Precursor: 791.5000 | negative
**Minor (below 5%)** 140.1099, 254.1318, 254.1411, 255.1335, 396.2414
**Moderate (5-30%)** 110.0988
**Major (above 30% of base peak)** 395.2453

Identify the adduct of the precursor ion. [2M-H]-. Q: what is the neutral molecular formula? C23H32N4O2. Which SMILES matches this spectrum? CC(C)(C)c1ccc(Cn2nccc2NC(=O)N2CCOCC3(CCC3)C2)cc1. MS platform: Bruker timsTOF Pro 2. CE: 60 eV. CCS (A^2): 283.4.
